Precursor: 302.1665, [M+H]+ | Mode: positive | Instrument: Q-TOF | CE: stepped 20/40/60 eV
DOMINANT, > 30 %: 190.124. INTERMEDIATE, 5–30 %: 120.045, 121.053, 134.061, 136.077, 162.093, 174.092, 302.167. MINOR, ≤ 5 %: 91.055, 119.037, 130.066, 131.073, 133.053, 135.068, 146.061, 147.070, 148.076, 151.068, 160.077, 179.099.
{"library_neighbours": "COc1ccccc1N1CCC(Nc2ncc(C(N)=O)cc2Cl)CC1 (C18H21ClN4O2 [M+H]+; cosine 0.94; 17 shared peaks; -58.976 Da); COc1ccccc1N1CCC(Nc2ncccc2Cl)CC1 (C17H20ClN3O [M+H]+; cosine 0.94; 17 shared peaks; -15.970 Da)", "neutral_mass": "301.1590", "formula": "C17H20FN3O", "fragments": "190.124 C12H16NO+; 136.077 C8H10NO+; 120.045 C7H6NO+", "smiles": "COc1ccccc1N1CCC(Nc2ncccc2F)CC1"}
